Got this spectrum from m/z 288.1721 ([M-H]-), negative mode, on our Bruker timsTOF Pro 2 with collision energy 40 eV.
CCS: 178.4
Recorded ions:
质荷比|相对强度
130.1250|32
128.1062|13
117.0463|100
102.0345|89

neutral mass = 289.1790
precursor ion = C16H22N3O2-
fragments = 130.1250 C7H16NO-, 117.0463 C7H5N2-, 102.0345 C7H4N-
formula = C16H23N3O2
rdbe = 7
groups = amide; alcohol; aniline nitrogen; nitrile; benzene ring
smiles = CCCCC(C)(CO)NC(=O)CNc1ccc(C#N)cc1
name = 2-[(4-cyanophenyl)amino]-N-(1-hydroxy-2-methylhexan-2-yl)acetamide
